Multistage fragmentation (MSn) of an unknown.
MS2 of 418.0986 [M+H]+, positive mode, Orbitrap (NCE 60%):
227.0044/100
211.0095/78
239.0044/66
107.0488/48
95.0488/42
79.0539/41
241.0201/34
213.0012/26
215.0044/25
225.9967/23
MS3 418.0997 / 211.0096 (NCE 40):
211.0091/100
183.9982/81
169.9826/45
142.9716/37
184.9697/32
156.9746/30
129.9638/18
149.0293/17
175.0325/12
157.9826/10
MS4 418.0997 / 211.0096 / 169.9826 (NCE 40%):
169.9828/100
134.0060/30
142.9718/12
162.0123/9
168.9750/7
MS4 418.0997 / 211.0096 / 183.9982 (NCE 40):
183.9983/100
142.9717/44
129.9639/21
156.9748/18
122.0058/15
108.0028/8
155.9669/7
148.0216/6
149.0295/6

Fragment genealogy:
C20H21ClN3O3S+, minus C11H13NO3 gives C9H8ClN2S+, minus C2H3N gives C7H5ClNS+
C20H21ClN3O3S+, minus C11H13NO3 gives C9H8ClN2S+, minus CHN gives C8H7ClNS+
FORMULA	C20H20ClN3O3S
SMILES	COc1ccc(Cl)c2sc(N3CCN(C(=O)COc4ccccc4)CC3)nc12
